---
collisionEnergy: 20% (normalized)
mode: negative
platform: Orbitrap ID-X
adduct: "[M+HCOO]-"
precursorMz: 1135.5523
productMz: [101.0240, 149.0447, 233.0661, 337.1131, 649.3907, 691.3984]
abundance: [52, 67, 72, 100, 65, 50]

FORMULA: C53H86O23
PRECURSOR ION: C54H87O25-
CLASS: Prenol lipids
NP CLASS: Terpenoids / Triterpenoids / Oleanane triterpenoids
GROUPS: ester, alcohol, glycoside
SMILES: CC1OC(OC2C(OC(=O)C34CCC(C)(C)CC3C3=CCC5C6(C)CC(O)C(OC7OC(CO)C(O)C(O)C7O)C(C)(CO)C6CCC5(C)C3(C)CC4)OC(CO)C(O)C2O)C(O)C(O)C1OC1OCC(O)C(O)C1O
NAME: Polygalasaponin F
REPORTED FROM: Polygala japonica
